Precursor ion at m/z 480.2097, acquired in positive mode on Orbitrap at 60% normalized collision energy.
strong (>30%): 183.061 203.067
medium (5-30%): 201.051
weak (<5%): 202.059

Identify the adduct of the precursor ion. [M+H]+. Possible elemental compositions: C27H27F2N3O3 (+0.8 ppm), C19H37ClF3N3OS2 (+1.2 ppm), C20H34ClN3O8 (-2.1 ppm), C30H26FN3O2 (+3.2 ppm), C19H31F6N3O2S (-3.5 ppm); 121 CHNOPSFCl formulas within 5 ppm. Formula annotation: C27H27F2N3O3. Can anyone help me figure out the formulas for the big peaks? 203.067 C13H9F2+, 201.051 C13H7F2+, 183.061 C13H8F+. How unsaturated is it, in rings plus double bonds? 15. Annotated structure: O=C(O)C(Cc1ccccc1)NC(=O)N1CCN(C(c2ccc(F)cc2)c2ccc(F)cc2)CC1.
